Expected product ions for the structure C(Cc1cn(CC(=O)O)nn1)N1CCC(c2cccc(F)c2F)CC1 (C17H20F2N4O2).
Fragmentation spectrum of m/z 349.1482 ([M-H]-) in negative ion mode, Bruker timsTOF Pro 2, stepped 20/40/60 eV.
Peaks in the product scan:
mass/charge	INTENSITY
80.050	2
93.015	3
113.021	12
174.074	3
176.089	5
194.079	4
196.094	24
237.141	2
257.147	4
277.152	76
349.149	100
Ion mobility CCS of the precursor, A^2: 179.3
